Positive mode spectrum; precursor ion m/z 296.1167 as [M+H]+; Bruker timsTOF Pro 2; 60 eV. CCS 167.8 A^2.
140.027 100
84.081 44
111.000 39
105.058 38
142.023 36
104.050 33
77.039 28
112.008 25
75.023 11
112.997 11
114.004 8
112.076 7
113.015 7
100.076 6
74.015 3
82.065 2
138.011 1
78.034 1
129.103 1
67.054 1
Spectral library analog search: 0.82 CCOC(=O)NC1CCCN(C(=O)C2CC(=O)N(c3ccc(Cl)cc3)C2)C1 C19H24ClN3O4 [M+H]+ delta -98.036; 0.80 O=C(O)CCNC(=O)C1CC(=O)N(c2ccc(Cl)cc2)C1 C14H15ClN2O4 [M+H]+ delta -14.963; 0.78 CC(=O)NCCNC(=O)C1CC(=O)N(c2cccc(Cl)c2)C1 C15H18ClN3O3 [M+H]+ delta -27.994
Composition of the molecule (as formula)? C14H18ClN3O2
Any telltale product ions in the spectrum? 84.081 = tetrahydropyridinium (piperidine type), 77.039 = phenyl
Candidate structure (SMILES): C(=O)(CNc1ccc(Cl)cc1)N1CCCC(C(N)=O)C1
